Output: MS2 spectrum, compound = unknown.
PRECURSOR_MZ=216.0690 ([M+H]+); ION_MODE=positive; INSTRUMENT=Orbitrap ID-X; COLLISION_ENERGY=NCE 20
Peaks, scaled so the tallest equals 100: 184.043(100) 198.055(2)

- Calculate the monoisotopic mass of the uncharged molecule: 215.0616
- formula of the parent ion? C9H14NO3S+
- Assign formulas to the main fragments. 184.043 C8H10NO2S+
- m/z 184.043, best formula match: C8H10NO2S+
- Determine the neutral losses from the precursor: CH4O (methanol) to 184.043
- Which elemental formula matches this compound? C9H13NO3S
- Note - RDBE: 4
- Anyone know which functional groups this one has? carboxylic acid, methoxy, thiazole
- Elucidated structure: COC(C)(C)c1nc(C)c(C(=O)O)s1
